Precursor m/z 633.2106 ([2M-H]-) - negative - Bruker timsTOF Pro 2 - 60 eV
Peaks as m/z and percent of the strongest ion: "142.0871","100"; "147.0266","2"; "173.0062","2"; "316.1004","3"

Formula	C17H19NO3S
Smiles	CC1CCC(C(=O)O)CN1C(=O)Cc1csc2ccccc12
